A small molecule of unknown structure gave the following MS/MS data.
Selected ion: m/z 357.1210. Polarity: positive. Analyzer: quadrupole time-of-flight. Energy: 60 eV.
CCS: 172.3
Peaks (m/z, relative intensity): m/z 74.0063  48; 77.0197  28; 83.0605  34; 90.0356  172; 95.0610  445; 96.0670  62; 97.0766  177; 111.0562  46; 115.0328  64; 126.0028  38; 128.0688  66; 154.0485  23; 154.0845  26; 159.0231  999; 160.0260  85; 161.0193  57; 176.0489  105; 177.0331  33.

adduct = [M+H]+
neutral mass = 356.1130
precursor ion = C12H20F3N4O3S+
fragments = 176.0489 C5H10N3O2S+; 128.0688 C4H9F3N+; 115.0328 C4H7N2S+; 97.0766 C5H9N2+; 74.0063 C2H4NS+
formula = C12H19F3N4O3S
rdbe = 4
groups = amide, sulfonamide, imidazole, trifluoromethyl
smiles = O=S(=O)(NCCC(=O)N(C)CCC(F)(F)F)c1cn(C)c(C)n1
